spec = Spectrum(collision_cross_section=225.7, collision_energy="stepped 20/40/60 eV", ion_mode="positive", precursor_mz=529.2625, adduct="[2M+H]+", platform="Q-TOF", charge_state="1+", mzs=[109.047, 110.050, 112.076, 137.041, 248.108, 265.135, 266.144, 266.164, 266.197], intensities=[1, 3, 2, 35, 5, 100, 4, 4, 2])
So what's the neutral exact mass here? 264.1274. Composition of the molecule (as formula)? C14H17FN2O2. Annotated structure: Cc1ccc(F)cc1C(=O)N1CC(C)C(C(N)=O)C1.
